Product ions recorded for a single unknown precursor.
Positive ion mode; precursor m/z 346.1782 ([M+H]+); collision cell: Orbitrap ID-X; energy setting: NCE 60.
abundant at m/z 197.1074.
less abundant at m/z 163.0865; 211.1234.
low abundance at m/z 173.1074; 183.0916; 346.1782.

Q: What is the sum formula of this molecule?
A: C19H19N7
Q: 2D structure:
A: Cc1cc(N(C)C2CN(c3ccc4nncn4n3)C2)c2ccccc2n1
